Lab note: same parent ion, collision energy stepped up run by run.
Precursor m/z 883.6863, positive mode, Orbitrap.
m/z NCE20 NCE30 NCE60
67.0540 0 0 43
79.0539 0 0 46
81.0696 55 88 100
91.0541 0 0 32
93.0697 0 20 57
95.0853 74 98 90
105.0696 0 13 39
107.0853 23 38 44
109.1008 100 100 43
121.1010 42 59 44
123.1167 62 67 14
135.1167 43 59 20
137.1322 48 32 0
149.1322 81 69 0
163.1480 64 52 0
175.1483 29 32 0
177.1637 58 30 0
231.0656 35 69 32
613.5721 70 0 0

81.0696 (C6H9+) becomes the base peak at high energy, while 109.1008 (C8H13+) holds that role at low energy.
Question: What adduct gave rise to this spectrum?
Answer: [M+H]+
Question: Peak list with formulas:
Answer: 177.1637 C13H21+; 175.1483 C13H19+; 149.1322 C11H17+; 137.1322 C10H17+; 135.1167 C10H15+; 123.1167 C9H15+; 121.1010 C9H13+; 109.1008 C8H13+
Question: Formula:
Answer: C51H94O11
Question: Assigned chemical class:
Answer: Polyterpenoids
Question: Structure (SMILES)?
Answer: CC(C)=CCCC(C)(O)CCCC(C)(O)CCCC(C)(O)CCCC(C)(O)CCCC(C)(O)CCCC(C)=CCCC(C)=CCCC(C)=CCOC1OC(CO)C(O)C(O)C1O
